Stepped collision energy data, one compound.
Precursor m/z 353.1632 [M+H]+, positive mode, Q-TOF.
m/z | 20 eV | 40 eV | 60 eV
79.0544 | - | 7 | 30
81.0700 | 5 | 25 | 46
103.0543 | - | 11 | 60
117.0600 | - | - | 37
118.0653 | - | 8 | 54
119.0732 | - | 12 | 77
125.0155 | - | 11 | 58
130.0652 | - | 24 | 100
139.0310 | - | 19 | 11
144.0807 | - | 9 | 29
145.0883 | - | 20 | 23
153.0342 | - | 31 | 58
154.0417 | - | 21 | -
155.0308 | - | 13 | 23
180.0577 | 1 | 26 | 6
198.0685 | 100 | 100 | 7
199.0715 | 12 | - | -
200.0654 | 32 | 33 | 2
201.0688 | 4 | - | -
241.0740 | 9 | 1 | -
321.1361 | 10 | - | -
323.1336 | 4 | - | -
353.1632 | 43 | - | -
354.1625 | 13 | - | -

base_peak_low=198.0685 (C10H13ClNO+); base_peak_high=130.0652 (C9H8N+)
{"fragments": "321.1361 C17H22ClN2O2+; 198.0685 C10H13ClNO+; 180.0577 C10H11ClN+; 154.0417 C8H9ClN+; 145.0883 C10H11N+; 144.0807 C10H10N+; 139.0310 C8H8Cl+; 130.0652 C9H8N+", "formula": "C18H25ClN2O3", "smiles": "COC1CCC(NC(=O)N2CCOC(c3ccc(Cl)cc3)C2)CC1"}
